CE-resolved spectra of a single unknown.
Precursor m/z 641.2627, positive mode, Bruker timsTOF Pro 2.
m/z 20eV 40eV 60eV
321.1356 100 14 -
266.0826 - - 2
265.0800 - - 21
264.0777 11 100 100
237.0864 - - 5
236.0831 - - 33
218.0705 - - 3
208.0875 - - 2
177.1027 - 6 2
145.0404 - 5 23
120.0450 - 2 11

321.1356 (C18H17N4O2+) rules the low-energy spectrum, and 264.0777 (C15H10N3O2+) rules the high-energy one.
{"adduct": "[2M+H]+", "fragments": "321.1356 C18H17N4O2+; 264.0777 C15H10N3O2+; 236.0831 C14H10N3O+; 145.0404 C8H5N2O+; 120.0450 C7H6NO+", "formula": "C18H16N4O2", "smiles": "O=C(NC1CC1)c1cccc(NC(=O)c2n[nH]c3ccccc23)c1"}
